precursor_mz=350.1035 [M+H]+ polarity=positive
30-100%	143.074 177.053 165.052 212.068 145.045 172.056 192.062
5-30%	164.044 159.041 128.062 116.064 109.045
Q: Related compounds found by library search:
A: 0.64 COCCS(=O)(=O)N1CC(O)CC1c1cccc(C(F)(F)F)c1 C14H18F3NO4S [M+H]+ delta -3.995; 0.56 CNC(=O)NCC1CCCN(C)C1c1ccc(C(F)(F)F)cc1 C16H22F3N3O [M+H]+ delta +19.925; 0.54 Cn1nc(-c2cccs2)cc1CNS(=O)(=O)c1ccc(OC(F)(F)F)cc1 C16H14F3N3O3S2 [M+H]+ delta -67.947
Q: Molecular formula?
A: C15H18F3NO3S
Q: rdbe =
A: 6
Q: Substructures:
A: alcohol, sulfonamide, benzene ring, pyrrolidine, trifluoromethyl
Q: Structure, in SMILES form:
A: CC1(S(=O)(=O)N2CC(O)CC2c2ccc(C(F)(F)F)cc2)CC1
Q: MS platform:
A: Bruker timsTOF Pro 2
Q: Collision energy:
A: 60 eV
Q: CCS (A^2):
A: 171.1
